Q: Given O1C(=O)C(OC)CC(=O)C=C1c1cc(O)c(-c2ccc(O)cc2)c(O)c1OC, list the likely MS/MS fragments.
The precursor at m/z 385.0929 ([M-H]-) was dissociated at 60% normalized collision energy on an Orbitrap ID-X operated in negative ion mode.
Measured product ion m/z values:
over 30%	239.0706 [C15H11O3-]; 267.0653 [C16H11O4-]; 269.0445 [C15H9O5-]; 283.0601 [C16H11O5-]; 311.0548 [C17H11O6-]
5 to 30%	225.0552 [C14H9O3-]; 251.0704 [C16H11O3-]; 268.0368 [C15H8O5-]
